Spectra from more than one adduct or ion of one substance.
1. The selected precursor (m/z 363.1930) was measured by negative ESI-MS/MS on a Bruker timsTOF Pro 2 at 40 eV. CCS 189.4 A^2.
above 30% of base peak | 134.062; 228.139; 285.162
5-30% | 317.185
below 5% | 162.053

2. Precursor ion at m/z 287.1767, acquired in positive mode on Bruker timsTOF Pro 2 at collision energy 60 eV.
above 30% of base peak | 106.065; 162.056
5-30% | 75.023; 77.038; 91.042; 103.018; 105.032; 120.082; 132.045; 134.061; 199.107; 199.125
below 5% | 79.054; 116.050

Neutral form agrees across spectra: 318.1948 from 363.1930 as [M+HCOO]-, 318.1956 from 287.1767 as [M+H-CH3OH]+.
Which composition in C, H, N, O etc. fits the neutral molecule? C18H26N2O3. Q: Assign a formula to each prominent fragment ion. from the [M+H-CH3OH]+ precursor, 162.056 C9H8NO2+, 106.065 C7H8N+, 105.032 C7H5O+, 103.018 C7H3O+, 91.042 C6H5N+. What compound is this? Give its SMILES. CNC(=O)c1cccc(C(=O)NCC2(CCOC)CCCC2)c1.
